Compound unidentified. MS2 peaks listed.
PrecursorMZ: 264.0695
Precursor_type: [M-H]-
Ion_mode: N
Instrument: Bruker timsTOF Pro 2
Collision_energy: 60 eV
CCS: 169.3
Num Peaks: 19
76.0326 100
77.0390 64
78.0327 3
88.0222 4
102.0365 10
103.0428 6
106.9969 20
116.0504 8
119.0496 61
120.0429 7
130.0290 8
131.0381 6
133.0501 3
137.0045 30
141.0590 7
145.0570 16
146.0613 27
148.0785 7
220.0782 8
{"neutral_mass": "265.0773", "precursor_ion": "C13H14NO3S-", "formula": "C13H15NO3S", "rdbe": "7", "name": "4-(1,4-thiazepane-4-carbonyl)benzoic acid", "smiles": "O=C(O)c1ccc(C(=O)N2CCCSCC2)cc1"}
